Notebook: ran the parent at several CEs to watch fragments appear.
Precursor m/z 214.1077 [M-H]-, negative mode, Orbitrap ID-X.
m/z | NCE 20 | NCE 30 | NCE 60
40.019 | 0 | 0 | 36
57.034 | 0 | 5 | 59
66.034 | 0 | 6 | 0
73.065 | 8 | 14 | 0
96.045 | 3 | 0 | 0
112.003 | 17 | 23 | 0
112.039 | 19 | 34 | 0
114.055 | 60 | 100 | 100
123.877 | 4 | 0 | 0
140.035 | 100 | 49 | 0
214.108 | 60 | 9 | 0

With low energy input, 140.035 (C6H6NO3-) is the prominent product ion; with high energy input, 114.055 (C5H8NO2-) is.
- Major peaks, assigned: 140.035 C6H6NO3-, 114.055 C5H8NO2-, 112.039 C5H6NO2-, 112.003 C4H2NO3-, 73.065 C4H9O-, 40.019 C2H2N-
- Empirical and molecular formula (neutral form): C10H17NO4
- Which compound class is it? Amino acids, peptides, and analogues
- Substance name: N-Boc-D-proline
- Structure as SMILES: CC(C)(C)OC(=O)N1CCCC1C(=O)O
